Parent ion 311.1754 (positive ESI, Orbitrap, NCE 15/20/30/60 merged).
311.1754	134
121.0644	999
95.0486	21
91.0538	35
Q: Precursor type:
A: [M+H]+
Q: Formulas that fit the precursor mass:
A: C19H22N2O2 (0.0 ppm), C9H20F2N8O2 (+1.3 ppm), C11H26N4O4S (+2.1 ppm); 13 CHNOPSFCl formulas within 5 ppm
Q: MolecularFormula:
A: C19H22N2O2
Q: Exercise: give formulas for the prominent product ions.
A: 121.0644 C8H9O+; 91.0538 C7H7+
Q: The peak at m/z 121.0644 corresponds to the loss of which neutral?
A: C11H14N2O
Q: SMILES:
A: COc1ccc(CN2CC3CC(C2)c2cccc(=O)n2C3)cc1
